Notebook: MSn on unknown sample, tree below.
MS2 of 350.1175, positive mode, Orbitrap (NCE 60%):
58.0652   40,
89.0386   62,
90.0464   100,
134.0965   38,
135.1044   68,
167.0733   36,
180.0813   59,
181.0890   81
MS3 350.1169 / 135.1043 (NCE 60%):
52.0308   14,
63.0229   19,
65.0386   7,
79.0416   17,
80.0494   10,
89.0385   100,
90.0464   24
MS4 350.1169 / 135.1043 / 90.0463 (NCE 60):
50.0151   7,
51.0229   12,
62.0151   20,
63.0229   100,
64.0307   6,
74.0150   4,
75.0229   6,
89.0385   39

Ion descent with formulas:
C16H20N3O4S+, minus C7H7N2O4S gives C9H13N+, minus C2H7N gives C7H6+
Question: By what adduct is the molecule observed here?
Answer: [M+H]+
Question: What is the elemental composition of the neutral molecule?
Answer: C16H19N3O4S
Question: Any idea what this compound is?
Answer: Resminostat
Question: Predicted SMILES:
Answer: CN(C)Cc1ccc(S(=O)(=O)n2ccc(C=CC(=O)NO)c2)cc1
